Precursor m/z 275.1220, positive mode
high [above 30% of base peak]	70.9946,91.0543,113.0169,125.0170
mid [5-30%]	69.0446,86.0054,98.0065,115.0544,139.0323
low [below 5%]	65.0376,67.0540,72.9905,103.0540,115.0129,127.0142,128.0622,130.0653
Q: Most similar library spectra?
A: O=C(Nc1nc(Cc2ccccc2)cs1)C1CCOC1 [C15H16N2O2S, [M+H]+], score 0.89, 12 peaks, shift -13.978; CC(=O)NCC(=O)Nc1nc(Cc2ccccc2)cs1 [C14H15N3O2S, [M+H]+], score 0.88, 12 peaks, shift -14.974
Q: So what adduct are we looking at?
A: [M+H]+
Q: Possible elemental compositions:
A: C15H18N2OS (+2.7 ppm), C17H19ClO (+8.3 ppm), C8H15FN8S (+8.3 ppm), C12H22N2OS2 (-9.6 ppm); 27 CHNOPSFCl formulas within 10 ppm
Q: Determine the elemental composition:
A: C15H18N2OS
Q: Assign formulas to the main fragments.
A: 139.0323 C6H7N2S+; 125.0170 C5H5N2S+; 113.0169 C4H5N2S+; 98.0065 C4H4NS+; 91.0543 C7H7+; 86.0054 C3H4NS+; 65.0376 C5H5+
Q: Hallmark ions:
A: 91.0543 = benzyl/tropylium
Q: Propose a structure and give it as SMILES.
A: c1ccc(Cc2csc(NC3CCOCC3)n2)cc1
Q: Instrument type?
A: Bruker timsTOF Pro 2
Q: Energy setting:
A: 60 eV
Q: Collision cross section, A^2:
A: 164.2
